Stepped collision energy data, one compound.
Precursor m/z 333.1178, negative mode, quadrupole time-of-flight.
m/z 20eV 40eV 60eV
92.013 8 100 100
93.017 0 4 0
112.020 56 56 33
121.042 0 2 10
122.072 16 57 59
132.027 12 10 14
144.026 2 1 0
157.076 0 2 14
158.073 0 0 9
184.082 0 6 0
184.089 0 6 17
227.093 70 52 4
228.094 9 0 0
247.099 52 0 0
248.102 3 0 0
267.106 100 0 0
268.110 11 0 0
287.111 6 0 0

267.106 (C12H13F2N4O-) dominates at low energy and 92.013 (C5H2NO-) at high energy.
How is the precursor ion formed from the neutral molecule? [M+HCOO]-
Which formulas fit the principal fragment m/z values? 267.106 C12H13F2N4O-, 247.099 C12H12FN4O-, 227.093 C12H11N4O-, 184.089 C11H10N3-, 157.076 C10H9N2-, 132.027 C5H4F2NO-, 122.072 C6H8N3-, 112.020 C5H3FNO-
Give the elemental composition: C12H15F3N4O
Predicted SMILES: Cc1cc(N2CC(C(N)=O)C(C(F)(F)F)C2)nc(C)n1
